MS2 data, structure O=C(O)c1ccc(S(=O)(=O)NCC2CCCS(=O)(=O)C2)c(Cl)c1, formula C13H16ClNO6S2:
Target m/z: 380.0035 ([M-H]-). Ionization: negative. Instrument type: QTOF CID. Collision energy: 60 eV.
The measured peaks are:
Peak m/z	RA	annotation
63.963	39	O2S-
77.039	3	C6H5-
78.971	2
79.981	7	H2NO2S-
89.026	3
89.029	3	C3H7NS-
93.036	3	C6H5O-
111.001	33	C6H4Cl-
126.012	59
133.032	9	C5H9O2S-
139.994	4
141.002	5	C6H5O2S-
162.062	2
174.963	12	C6H4ClO2S-
189.975	100	C6H5ClNO2S-
Ion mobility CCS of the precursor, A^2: 184.6
